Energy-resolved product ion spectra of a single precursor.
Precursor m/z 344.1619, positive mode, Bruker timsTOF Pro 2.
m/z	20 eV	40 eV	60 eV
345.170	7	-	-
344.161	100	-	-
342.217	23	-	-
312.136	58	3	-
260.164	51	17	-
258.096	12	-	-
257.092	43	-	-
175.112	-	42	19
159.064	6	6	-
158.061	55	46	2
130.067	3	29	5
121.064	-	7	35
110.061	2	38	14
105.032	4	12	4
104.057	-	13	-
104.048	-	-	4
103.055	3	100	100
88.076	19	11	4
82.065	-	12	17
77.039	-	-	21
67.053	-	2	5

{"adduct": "[M+H]+", "fragments": "312.136 C17H18N3O3+; 257.092 C14H13N2O3+; 158.061 C10H8NO+; 130.067 C9H8N+; 110.061 C6H8NO+; 88.076 C4H10NO+; 82.065 C5H8N+; 77.039 C6H5+", "formula": "C18H21N3O4", "smiles": "COCCN1CC(C(=O)NCc2coc(-c3ccccc3)n2)CC1=O"}
